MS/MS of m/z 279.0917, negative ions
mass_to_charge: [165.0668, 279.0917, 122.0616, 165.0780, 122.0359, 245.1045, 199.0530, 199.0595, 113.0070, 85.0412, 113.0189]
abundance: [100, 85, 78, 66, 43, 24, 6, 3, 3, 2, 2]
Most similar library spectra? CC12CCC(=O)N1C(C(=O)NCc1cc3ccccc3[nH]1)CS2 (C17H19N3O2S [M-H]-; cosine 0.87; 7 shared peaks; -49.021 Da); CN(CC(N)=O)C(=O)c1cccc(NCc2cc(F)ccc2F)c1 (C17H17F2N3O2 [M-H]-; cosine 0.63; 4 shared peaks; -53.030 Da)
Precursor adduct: [M-H]-
Formulas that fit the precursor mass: C12H16N4O2S (-1.5 ppm), C7H11F3N8O (-6.5 ppm), C9H18Cl2N6 (+7.1 ppm); 31 CHNOPSFCl formulas within 10 ppm
Give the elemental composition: C12H16N4O2S
Hydrogen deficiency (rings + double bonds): 7
Annotation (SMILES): CC12CCC(=O)N1C(C(=O)NCc1cc[nH]n1)CS2
MS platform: Bruker timsTOF Pro 2
Which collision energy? 20 eV
CCS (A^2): 160.2
